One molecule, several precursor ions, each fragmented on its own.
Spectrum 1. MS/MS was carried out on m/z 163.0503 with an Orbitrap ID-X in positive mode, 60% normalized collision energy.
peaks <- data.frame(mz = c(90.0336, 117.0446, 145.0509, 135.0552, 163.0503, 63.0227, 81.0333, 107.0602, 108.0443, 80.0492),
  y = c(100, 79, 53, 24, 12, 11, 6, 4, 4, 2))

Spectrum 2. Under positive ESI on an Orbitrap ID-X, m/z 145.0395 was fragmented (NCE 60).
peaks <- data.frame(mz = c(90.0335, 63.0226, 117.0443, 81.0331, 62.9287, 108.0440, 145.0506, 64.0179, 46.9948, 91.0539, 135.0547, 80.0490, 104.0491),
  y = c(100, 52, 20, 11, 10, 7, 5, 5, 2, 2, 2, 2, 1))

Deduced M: 162.0430 from 163.0503 as [M+H]+, 162.0428 from 145.0395 as [M+H-H2O]+.
{"formula": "C8H6N2O2", "fragments": "from the [M+H-H2O]+ precursor, 117.0443 C7H5N2+", "smiles": "O=C(O)c1cccc2[nH]cnc12"}
